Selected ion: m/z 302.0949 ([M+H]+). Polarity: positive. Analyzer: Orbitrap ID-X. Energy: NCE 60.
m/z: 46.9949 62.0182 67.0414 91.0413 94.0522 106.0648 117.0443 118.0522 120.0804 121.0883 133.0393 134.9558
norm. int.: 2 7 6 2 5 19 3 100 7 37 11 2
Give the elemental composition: C15H15N3O2S. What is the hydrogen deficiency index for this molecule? 10. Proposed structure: Cc1ccc(C)c(NS(=O)(=O)c2c[nH]c3ncccc23)c1. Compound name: N-(2,5-dimethylphenyl)-1H-pyrrolo[2,3-b]pyridine-3-sulfonamide.
